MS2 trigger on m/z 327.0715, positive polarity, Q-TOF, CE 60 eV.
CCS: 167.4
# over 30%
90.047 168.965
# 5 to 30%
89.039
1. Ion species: [M+H]+
2. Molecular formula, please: C14H19BrN2O2
3. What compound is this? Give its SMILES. C1COCCC1N(CC(N)=O)Cc1cccc(Br)c1
